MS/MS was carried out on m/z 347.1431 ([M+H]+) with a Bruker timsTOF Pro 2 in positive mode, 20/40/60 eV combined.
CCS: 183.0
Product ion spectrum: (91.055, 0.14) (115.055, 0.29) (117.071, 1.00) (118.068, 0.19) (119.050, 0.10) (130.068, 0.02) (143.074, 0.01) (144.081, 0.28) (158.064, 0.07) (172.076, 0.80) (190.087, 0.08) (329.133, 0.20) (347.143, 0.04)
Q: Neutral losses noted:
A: H2O (water) to 329.133
Q: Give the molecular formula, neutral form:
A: C18H22N2O3S
Q: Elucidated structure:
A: Cc1ccc(-c2nc(CS(=O)CC(=O)NC3CCCC3)co2)cc1
